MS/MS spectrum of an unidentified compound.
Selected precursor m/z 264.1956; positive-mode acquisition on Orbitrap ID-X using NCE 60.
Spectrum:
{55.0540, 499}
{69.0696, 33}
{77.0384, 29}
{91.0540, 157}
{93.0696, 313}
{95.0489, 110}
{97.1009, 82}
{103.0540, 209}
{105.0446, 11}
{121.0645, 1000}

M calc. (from [M+H]+): 264.1956 - 1.0073 = 263.1883 Da
For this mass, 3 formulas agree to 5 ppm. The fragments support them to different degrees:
C16H25NO2 -0.8 ppm, 100%
C11H26ClN5 +2.5 ppm, 25%
C9H25N7S -3.4 ppm, 25%
Result: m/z 95.0489 explained (C6H7O+, C16H25NO2); not explained (C11H26ClN5).
Preferred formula C16H25NO2 -- -0.8 ppm, RDBE 5, strongest fragment support.
Subformula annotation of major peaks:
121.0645 C8H9O+, loss of C8H17NO
103.0540 C8H7+, loss of C8H19NO2
97.1009 C7H13+, loss of C9H13NO2
95.0489 C6H7O+, loss of C10H19NO
93.0696 C7H9+, loss of C9H17NO2
91.0540 C7H7+, loss of C9H19NO2; benzyl/tropylium
55.0540 C4H7+, loss of C12H19NO2
Rough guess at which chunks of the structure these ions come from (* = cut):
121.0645 *CC(O)c1cccc(*)c1
97.1009 *CC1CCCCC1
95.0489 *Oc1cccc(*)c1
Assigned: Emixustat / C16H25NO2 / C(Oc1cccc(C(O)CCN)c1)C1CCCCC1
Which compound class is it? Benzenoids > Phenol ethers
